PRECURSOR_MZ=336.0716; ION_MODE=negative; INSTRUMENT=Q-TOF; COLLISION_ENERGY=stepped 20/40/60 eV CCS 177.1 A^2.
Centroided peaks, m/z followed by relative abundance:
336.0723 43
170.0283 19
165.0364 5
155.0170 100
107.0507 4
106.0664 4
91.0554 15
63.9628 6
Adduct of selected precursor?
[M-H]-
Elemental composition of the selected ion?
C16H15FNO4S-
Major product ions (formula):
170.0283 C7H8NO2S-; 165.0364 C9H6FO2-; 155.0170 C7H7O2S-; 91.0554 C7H7-; 63.9628 O2S-
Neutral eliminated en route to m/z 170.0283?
C9H7FO2
Based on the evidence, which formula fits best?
C16H16FNO4S
Assigned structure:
Cc1ccc(S(=O)(=O)NC(Cc2ccc(F)cc2)C(=O)O)cc1
Name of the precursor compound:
3-(4-fluorophenyl)-2-(4-methylbenzenesulfonamido)propanoic acid
